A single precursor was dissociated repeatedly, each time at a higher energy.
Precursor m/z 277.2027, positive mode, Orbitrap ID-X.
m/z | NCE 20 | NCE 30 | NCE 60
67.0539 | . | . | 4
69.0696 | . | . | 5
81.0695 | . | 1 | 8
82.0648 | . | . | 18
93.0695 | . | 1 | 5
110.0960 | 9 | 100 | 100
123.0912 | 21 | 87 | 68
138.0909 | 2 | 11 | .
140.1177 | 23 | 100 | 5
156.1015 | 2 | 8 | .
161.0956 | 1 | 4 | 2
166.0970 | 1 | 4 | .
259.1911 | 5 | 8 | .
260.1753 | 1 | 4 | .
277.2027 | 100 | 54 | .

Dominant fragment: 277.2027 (C15H25N4O+) at low energy, 110.0960 (C7H12N+) at high energy.
Adduct: [M+H]+
Fragments: 140.1177 C7H14N3+; 138.0909 C8H12NO+; 123.0912 C7H11N2+; 110.0960 C7H12N+; 82.0648 C5H8N+
Formula: C15H24N4O
Smiles: Cc1cc(CCNC(=O)C23CCCC2NCC3)nn1C
